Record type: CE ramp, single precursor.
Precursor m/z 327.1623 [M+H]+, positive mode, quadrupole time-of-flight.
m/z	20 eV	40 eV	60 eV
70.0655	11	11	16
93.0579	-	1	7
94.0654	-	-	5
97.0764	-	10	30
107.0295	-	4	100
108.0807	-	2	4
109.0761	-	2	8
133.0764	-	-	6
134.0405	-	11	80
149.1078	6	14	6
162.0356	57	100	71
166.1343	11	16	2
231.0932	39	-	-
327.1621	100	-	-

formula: C18H19FN4O
smiles: Cc1nn(C)cc1C1CCCN1C(=O)c1cc2cc(F)ccc2[nH]1
